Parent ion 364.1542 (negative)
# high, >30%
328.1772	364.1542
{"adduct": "[M+Cl]-", "formula": "C17H23N5O2", "precursor_ion": "C17H23ClN5O2-", "fragments": "328.1772 C17H22N5O2-", "smiles": "C1CCC1c1cn[nH]c1C(=O)NC1CC(Cn2cccn2)CC1O", "instrument": "Orbitrap ID-X", "collision_energy": "NCE 15"}
